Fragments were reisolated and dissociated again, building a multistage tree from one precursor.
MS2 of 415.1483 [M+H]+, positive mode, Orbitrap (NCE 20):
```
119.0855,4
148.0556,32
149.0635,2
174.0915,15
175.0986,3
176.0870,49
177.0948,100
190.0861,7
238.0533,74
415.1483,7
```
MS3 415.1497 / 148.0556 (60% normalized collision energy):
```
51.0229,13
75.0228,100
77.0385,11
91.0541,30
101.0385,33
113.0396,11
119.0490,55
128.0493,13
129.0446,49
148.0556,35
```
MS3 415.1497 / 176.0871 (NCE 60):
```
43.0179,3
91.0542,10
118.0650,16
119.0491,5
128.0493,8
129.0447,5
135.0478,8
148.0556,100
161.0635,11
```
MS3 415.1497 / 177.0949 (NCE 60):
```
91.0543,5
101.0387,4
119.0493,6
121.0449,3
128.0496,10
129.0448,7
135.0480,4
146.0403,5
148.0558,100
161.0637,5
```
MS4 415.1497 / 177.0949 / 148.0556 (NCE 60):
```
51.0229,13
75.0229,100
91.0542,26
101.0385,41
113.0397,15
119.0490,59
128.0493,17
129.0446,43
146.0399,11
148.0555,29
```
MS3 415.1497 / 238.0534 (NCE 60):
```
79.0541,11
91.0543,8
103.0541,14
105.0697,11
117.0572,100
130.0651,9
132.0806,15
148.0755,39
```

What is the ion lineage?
C22H24FN2O3S+, minus C13H17NO3S gives C9H7FN+
C22H24FN2O3S+, minus C11H13NO3S gives C11H11FN+
C22H24FN2O3S+, minus C11H12FN gives C11H12NO3S+
FORMULA	C22H23FN2O3S
SMILES	CC(=O)N1c2ccc(S(=O)(=O)N3CC4(CCC4)c4c(F)cccc43)cc2CC1C
